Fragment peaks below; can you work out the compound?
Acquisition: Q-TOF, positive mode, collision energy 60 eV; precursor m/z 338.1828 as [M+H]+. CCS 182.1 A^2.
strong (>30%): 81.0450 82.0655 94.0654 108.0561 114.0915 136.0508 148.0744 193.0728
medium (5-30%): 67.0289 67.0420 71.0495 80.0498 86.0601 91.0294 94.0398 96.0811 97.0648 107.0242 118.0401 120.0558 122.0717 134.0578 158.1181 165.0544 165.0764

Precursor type [M+H]+; M(neutral) = 338.1828 - 1.0073 = 337.1755 Da.
My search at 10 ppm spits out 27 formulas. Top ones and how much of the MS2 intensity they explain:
C15H23N5O4 +1.5 ppm, 100%
C16H19N9 -2.4 ppm, 89%
C13H20FN9O -5.8 ppm, 99%
C15H24ClN7 -7.9 ppm, 89%
Parsimony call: C15H23N5O4 (+1.5 ppm, RDBE 7) beats C13H20FN9O, which covers the fragments equally but needs more heteroatom kinds.
Subformula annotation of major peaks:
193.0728 C8H9N4O2+, loss of C7H15NO2
158.1181 C8H16NO2+, loss of C7H8N4O2
114.0915 C6H12NO+, loss of C9H12N4O3
96.0811 C6H10N+, loss of C9H14N4O4
94.0654 C6H8N+, loss of C9H16N4O4
86.0601 C4H8NO+, loss of C11H16N4O3
82.0655 C5H8N+, loss of C10H16N4O4
80.0498 C5H6N+, loss of C10H18N4O4
71.0495 C4H7O+, loss of C11H17N5O3
Proposed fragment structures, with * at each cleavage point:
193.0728 *Cc1nc2c(=O)n(C)c(=O)n(C)c2[nH]1
158.1181 *CN1CC(OC)CC1COC
Note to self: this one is COCC1CC(OC)CN1Cc1nc2c(=O)n(C)c(=O)n(C)c2[nH]1, C15H23N5O4.
